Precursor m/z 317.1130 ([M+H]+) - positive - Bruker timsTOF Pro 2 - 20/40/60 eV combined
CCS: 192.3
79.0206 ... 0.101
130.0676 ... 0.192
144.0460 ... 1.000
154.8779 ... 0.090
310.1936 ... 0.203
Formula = C16H16N2O5
Name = 2-[4-(1-oxo-1,2-dihydroisoquinoline-3-carbonyl)morpholin-2-yl]acetic acid
Smiles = O=C(O)CC1CN(C(=O)c2cc3ccccc3c(=O)[nH]2)CCO1
